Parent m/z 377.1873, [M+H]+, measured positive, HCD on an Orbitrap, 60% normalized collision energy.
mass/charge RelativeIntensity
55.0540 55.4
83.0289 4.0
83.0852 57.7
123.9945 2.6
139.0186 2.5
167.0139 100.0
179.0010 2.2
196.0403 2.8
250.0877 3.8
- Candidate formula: C20H25FN2O4
- Substructure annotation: carboxylic acid; amide; benzene ring; piperidine; aryl fluoride
- Which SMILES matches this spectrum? O=C(O)c1ccc(C(=O)N2CCC(NC(=O)C3CCCCC3)CC2)c(F)c1
